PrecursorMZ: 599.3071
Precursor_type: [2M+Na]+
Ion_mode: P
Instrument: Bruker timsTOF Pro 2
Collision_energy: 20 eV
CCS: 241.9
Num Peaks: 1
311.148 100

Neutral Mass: 288.1586
Formula: C15H20N4O2
